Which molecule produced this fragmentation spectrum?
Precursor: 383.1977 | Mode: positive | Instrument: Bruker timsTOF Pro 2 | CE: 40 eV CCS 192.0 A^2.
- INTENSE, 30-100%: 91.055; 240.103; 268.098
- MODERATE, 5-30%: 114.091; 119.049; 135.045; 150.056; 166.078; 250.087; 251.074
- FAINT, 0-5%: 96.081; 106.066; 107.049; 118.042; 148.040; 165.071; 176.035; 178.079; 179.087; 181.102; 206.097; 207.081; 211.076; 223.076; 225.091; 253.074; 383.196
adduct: [M+H]+
formula: C22H26N2O4
smiles: CC1CN(Cc2ccc(C(=O)NCc3ccc(C(=O)O)cc3)cc2)CC(C)O1
